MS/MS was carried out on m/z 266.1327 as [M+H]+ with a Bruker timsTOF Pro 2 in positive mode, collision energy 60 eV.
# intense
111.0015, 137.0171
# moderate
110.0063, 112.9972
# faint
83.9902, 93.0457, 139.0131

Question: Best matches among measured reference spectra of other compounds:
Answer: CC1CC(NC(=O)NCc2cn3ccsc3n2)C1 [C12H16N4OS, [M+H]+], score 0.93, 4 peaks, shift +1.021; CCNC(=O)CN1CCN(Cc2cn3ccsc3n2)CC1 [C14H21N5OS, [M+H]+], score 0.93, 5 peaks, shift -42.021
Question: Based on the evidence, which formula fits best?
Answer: C13H19N3OS
Question: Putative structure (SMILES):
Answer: OCCCCN(Cc1cn2ccsc2n1)C1CC1
Question: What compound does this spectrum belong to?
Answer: 4-[cyclopropyl({imidazo[2,1-b][1,3]thiazol-6-yl}methyl)amino]butan-1-ol
